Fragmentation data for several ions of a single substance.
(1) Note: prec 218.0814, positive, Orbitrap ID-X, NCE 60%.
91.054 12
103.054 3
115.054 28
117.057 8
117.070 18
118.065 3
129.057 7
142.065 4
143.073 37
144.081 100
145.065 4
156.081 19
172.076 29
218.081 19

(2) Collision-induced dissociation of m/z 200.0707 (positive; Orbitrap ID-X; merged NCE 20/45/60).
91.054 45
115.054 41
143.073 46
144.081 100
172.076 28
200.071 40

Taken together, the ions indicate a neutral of 217.0741 from 218.0814 as [M+H]+, 217.0740 from 200.0707 as [M+H-H2O]+.
1. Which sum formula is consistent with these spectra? C12H11NO3
2. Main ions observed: from the [M+H]+ precursor, 172.076 C11H10NO+; 156.081 C11H10N+; 144.081 C10H10N+; 143.073 C10H9N+; 129.057 C9H7N+
3. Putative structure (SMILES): Cc1cc(C)c2[nH]cc(C(=O)O)c(=O)c2c1
